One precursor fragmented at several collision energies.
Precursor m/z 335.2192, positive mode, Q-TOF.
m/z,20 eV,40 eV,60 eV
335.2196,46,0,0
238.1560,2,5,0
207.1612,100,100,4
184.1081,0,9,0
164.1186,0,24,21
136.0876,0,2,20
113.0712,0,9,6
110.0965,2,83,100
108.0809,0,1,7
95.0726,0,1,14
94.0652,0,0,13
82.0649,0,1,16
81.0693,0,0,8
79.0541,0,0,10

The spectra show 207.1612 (C11H19N4+) as the strongest signal at low energy, with 110.0965 (C7H12N+) taking its place at high energy.
- What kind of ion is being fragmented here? [M+H]+
- Neutral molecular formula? C16H26N6O2
- SMILES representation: COCCc1noc(CN2CCCC(Cn3nc(C)nc3C)C2)n1
